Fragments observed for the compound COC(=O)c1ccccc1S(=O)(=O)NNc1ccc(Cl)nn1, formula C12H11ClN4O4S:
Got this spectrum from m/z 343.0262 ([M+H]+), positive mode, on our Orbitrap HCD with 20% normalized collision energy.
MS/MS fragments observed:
87.9948 3
143.0120 100
144.0198 22
183.0112 52 C8H7O3S+
199.0061 32 C8H7O4S+
311.0003 9 C11H8ClN4O3S+
343.0263 11 C12H12ClN4O4S+
